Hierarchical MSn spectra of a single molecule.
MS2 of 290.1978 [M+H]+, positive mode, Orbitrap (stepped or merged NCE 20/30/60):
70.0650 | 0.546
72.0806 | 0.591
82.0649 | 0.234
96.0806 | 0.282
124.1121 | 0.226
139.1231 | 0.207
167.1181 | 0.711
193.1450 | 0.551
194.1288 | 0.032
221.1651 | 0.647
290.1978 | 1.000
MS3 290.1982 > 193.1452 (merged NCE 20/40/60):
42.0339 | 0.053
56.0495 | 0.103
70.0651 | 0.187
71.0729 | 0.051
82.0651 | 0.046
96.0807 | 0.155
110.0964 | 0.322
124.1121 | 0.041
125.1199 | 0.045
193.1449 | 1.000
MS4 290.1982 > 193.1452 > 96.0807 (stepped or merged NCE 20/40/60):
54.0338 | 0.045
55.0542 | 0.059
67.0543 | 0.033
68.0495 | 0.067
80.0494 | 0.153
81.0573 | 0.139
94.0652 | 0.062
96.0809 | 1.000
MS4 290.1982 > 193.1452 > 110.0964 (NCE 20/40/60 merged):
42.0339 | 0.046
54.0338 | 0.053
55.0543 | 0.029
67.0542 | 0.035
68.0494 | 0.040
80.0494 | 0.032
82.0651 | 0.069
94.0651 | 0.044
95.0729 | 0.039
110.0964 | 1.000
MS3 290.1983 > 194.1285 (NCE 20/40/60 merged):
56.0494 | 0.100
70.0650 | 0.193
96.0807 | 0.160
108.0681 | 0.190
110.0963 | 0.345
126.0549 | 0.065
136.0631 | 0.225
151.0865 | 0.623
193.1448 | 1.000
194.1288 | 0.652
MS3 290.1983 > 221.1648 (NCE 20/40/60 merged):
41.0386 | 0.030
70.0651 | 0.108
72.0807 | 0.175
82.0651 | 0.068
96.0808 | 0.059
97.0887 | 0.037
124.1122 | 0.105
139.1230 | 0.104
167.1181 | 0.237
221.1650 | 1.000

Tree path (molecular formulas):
C15H24N5O+ -(C5H7NO)-> C10H17N4+ -(C4H7N3)-> C6H10N+
C15H24N5O+ -(C5H7NO)-> C10H17N4+ -(C3H5N3)-> C7H12N+
C15H24N5O+ -(C2H3N3)-> C13H21N2O+
1. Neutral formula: C15H23N5O
2. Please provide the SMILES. O=C1C(N2CCCC(Cn3ccnn3)C2)CCN1C1CC1
